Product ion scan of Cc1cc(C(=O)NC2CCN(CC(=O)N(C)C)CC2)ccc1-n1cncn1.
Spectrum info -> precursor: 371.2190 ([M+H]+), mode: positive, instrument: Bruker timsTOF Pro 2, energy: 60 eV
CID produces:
[186.067,999] [C10H8N3O+]  [159.058,310]  [104.050,253] [C7H6N+]
[132.045,161] [C8H6NO+]  [131.061,151]  [158.072,121] [C9H8N3+]
[255.125,119] [C14H15N4O+]  [77.039,39] [C6H5+]  [89.039,28] [C7H5+]
[96.081,27] [C6H10N+]  [78.034,24] [C5H4N+]
